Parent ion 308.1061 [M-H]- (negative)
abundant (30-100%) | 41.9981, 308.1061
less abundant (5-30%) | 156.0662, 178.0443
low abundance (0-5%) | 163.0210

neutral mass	309.1132
candidate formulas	C9H19F4N3O2S (-0.1 ppm), C16H20ClNO3 (+0.7 ppm), C12H18F3N3OS (+3.6 ppm), C10H21ClN5O2P (+4.0 ppm); 20 CHNOPSFCl formulas within 5 ppm
formula	C16H20ClNO3
precursor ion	C16H19ClNO3-
smiles	O=C(NCC1(O)CCOCC1)C1(c2ccc(Cl)cc2)CC1
instrument	Orbitrap ID-X, MSn scans merged into one pseudo-MS2
collision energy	NCE 20/30/40/60 merged
